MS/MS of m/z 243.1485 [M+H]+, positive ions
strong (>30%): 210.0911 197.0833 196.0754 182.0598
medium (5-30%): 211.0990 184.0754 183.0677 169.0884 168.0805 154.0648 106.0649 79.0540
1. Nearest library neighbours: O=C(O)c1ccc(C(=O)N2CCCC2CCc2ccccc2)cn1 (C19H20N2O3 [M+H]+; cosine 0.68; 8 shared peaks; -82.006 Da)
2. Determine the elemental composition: C15H18N2O
3. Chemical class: Quinolines and derivatives / Quinolones and derivatives
4. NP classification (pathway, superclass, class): Alkaloids > Pseudoalkaloids
5. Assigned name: Huperzine A
6. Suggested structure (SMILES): C12C=C(C)CC(N)(C1=CC)c1ccc(=O)[nH]c1C2
7. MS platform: Orbitrap ID-X
8. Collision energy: NCE 60
